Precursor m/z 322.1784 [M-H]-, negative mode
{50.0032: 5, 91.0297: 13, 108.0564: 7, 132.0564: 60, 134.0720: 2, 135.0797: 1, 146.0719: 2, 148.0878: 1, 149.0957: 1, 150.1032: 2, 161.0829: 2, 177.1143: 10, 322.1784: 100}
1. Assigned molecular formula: C17H21N7
2. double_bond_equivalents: 11
3. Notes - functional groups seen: tertiary amine, nitrile, pyridine, pyrrolidine
4. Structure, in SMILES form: Cc1nc(C2CN(C)CC23CN(c2ccc(C#N)c(C)n2)C3)n[nH]1
5. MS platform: Orbitrap ID-X
6. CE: stepped or merged NCE 20/45/60
